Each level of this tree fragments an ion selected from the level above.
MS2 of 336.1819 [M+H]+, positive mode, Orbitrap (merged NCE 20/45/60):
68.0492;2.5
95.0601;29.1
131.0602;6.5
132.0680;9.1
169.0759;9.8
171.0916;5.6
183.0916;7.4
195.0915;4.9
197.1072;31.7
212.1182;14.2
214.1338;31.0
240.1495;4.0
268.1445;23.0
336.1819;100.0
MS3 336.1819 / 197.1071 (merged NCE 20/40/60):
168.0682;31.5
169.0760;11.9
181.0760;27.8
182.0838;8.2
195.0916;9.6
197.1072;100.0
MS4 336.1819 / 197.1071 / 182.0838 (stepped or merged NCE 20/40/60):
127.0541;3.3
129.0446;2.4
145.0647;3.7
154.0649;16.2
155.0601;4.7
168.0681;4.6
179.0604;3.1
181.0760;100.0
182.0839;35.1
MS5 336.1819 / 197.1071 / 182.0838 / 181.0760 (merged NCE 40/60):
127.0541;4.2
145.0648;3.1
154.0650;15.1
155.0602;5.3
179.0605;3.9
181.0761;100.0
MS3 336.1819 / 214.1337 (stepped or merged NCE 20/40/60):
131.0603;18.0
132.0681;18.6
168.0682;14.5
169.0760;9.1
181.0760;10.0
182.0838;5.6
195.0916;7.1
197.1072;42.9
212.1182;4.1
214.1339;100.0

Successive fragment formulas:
C19H22N5O+, minus C6H9N3O gives C13H13N2+, minus CH3 gives C12H10N2+, minus H gives C12H9N2+
C19H22N5O+, minus C6H6N2O gives C13H16N3+
1. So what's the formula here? C19H21N5O
2. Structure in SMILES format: c12ncccc1ccc(C1CCN(C(=O)C(C)n3cccn3)CC1)n2
